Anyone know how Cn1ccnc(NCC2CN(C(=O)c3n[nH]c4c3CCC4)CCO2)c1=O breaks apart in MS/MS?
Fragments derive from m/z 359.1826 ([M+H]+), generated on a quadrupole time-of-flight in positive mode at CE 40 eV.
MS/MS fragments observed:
135.056 : 100 <C7H7N2O+>; 225.135 : 57 <C10H17N4O2+>; 164.082 : 49 <C8H10N3O+>; 182.093 : 32 <C8H12N3O2+>; 138.066 : 17 <C6H8N3O+>; 178.098 : 14 <C9H12N3O+>; 359.182 : 10 <C17H23N6O3+>; 100.076 : 8 <C5H10NO+>; 179.082 : 5 <C9H11N2O2+>; 134.072 : 2 <C7H8N3+>; 234.124 : 2 <C12H16N3O2+>; 111.056 : 2 <C5H7N2O+>; 126.066 : 2 <C5H8N3O+>; 251.112 : 2 <C11H15N4O3+>.
